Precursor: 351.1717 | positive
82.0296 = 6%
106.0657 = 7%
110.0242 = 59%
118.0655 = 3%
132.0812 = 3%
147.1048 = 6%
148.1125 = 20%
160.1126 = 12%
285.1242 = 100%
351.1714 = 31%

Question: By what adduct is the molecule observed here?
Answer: [M+H-H2O]+
Question: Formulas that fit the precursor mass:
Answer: C24H23F3 (-0.5 ppm), C14H21F5N6 (+0.5 ppm), C12H29N6O3PS (-2.6 ppm), C21H24N2O4 (+3.8 ppm), C22H25FN2S (+7.4 ppm); 69 CHNOPSFCl formulas within 10 ppm
Question: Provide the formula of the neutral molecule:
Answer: C21H24N2O4
Question: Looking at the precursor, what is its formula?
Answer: C21H23N2O3+
Question: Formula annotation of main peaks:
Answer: 285.1242 C16H17N2O3+, 148.1125 C10H14N+, 147.1048 C10H13N+, 110.0242 C5H4NO2+, 106.0657 C7H8N+, 82.0296 C4H4NO+
Question: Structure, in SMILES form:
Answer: O=C(c1ccc(N2CCOCC2)cc1)N1CCOC(c2cccc(O)c2)C1
Question: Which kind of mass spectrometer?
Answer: Bruker timsTOF Pro 2
Question: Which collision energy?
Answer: stepped 20/40/60 eV
Question: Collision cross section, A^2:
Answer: 179.0
